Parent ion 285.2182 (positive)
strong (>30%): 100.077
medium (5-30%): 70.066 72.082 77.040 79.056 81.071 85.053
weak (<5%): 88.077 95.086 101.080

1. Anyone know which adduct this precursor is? [M+H]+
2. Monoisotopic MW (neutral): 284.2100
3. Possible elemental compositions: C15H28N2O3 (+3.3 ppm), C13H25FN6 (-5.5 ppm), C8H25FN8O2 (+8.7 ppm), C10H26F2N6O (-9.5 ppm); 5 CHNOPSFCl formulas within 10 ppm
4. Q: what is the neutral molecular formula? C15H28N2O3
5. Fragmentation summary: 100.077 C5H10NO+, 81.071 C6H9+, 70.066 C4H8N+
6. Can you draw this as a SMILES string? CC(C)CC1CC(NC(=O)C2CN(C)CCO2)CCO1
7. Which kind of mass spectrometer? Bruker timsTOF Pro 2
8. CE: 60 eV
9. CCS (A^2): 183.8
